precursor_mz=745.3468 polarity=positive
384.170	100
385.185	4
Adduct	[2M+Na]+
Formula	C22H23N3O2
Instrument	Bruker timsTOF Pro 2
Collision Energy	40 eV
Ccs	274.1
